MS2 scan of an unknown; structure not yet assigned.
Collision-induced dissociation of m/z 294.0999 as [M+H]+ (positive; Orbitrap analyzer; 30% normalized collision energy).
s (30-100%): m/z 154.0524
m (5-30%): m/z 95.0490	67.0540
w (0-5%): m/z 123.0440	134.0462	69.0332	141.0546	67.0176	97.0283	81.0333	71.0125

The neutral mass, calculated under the [M+H]+ assumption, is 294.0999 - 1.0073 = 293.0926 Da.
Of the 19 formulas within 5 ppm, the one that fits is C12H12FN5O3 (+0.7 ppm, RDBE 9).
Major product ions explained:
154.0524 C5H5FN5+, loss of C7H8O3
134.0462 C5H4N5+, loss of C7H9FO3
123.0440 C7H7O2+, loss of C5H6FN5O
95.0490 C6H7O+, loss of C6H6FN5O2
67.0540 C5H7+, loss of C7H6FN5O3
For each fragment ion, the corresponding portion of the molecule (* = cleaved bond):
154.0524 *n1cnc2c(N)nc(F)nc21
134.0462 *c1nc(N)c2ncn(*)c2n1
The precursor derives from Islatravir (C12H12FN5O3), SMILES C#CC1(CO)OC(n2cnc3c(N)nc(F)nc32)CC1O.
